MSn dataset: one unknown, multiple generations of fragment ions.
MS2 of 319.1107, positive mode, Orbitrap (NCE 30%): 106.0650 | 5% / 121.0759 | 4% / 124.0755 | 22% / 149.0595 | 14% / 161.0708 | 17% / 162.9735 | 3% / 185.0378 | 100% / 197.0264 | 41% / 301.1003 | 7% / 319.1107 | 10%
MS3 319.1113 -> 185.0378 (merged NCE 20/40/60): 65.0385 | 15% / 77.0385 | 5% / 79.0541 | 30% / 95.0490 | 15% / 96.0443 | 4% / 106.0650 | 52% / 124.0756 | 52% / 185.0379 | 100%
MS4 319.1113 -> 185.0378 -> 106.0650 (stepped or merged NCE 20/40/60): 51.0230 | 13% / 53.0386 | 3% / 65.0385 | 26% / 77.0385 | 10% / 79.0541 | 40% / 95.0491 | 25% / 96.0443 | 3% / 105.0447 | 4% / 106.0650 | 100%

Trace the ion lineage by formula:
C16H19N2O3S+ -(C9H10O)-> C7H9N2O2S+ -(HNO2S)-> C7H8N+
Adduct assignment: [M+H]+
MolecularFormula: C16H18N2O3S
Which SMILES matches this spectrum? Cc1cccnc1CNS(=O)(=O)c1ccc2c(c1)CC(C)O2
